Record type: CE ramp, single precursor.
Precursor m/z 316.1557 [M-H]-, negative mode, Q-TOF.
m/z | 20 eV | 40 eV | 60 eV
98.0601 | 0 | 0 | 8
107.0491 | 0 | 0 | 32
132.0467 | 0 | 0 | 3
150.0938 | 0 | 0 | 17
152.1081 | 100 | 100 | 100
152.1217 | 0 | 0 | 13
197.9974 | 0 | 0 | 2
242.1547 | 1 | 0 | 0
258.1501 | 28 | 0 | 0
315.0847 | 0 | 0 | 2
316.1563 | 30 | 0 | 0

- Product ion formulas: 258.1501 C16H20NO2-, 152.1081 C9H14NO-, 150.0938 C9H12NO-, 107.0491 C7H7O-
- Determine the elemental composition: C18H23NO4
- Structural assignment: CN(Cc1ccc(OCC(=O)O)cc1)C(=O)C1CCC=CCC1
- Which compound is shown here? 2-(4-{[1-(cyclohept-4-en-1-yl)-N-methylformamido]methyl}phenoxy)acetic acid
